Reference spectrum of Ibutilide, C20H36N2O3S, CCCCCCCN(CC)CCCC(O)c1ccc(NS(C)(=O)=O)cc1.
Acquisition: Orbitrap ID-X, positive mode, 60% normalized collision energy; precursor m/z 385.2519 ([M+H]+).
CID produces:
| ProductMz | Abund |
| --- | --- |
| 72.0806 | 17 |
| 112.1120 | 7 |
| 117.0698 | 70 |
| 119.0729 | 11 |
| 143.0731 | 12 |
| 144.0809 | 100 |
| 145.0649 | 10 |
| 154.1591 | 24 |
